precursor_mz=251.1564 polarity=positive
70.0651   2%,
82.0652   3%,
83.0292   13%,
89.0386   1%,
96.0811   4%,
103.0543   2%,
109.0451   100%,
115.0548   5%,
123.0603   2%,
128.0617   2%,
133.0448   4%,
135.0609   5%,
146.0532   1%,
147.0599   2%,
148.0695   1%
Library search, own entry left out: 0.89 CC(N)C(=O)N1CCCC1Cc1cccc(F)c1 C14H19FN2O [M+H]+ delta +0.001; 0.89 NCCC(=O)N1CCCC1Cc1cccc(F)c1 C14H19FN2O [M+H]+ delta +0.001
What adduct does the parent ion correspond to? [M+H]+
Molecular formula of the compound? C14H19FN2O
Formula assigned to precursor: C14H20FN2O+
For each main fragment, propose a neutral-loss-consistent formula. 135.0609 C9H8F+; 115.0548 C9H7+; 109.0451 C7H6F+
Detected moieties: amide; tertiary amine; benzene ring; piperidine; aryl fluoride
Report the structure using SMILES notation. O=C(N)CN1CCC(Cc2ccccc2F)CC1
Which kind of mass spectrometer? Bruker timsTOF Pro 2
Which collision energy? 60 eV
CCS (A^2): 160.5
